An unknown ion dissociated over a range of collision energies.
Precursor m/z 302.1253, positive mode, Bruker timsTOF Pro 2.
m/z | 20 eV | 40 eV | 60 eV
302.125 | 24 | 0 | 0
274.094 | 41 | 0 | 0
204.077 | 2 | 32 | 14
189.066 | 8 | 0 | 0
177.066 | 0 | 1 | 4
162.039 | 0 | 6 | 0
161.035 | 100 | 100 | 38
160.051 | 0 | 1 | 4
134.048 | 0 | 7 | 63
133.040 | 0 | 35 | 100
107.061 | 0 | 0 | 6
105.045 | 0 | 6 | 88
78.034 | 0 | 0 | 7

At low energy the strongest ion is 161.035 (C8H5N2O2+), but at high energy 133.040 (C7H5N2O+) outgrows it.
Ion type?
[M+H]+
Fragment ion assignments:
274.094 C12H12N5O3+, 204.077 C10H10N3O2+, 161.035 C8H5N2O2+, 133.040 C7H5N2O+, 105.045 C6H5N2+
Neutral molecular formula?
C14H15N5O3
Suggested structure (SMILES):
CCOc1nc2cc(C(=O)NC(C)c3ncon3)ccc2[nH]1
